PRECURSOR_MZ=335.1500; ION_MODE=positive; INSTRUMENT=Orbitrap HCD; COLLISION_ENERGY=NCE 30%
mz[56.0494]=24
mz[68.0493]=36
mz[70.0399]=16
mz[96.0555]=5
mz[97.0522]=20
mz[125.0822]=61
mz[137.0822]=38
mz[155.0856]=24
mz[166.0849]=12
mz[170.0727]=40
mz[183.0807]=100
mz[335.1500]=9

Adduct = [M+H]+
Candidate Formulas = C19H18N4O2 (-0.8 ppm), C10H20FN8O2P (-1.1 ppm), C13H23ClF4N2O (-2.3 ppm), C13H24Cl2N6 (-3.7 ppm); 28 CHNOPSFCl formulas within 5 ppm
Formula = C19H18N4O2
Fragments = 183.0807 C13H11O+, 170.0727 C12H10O+, 125.0822 C5H9N4+
Smiles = c1cc(-c2ccccc2)ccc1OCC(=O)N1CC(n2nccn2)C1
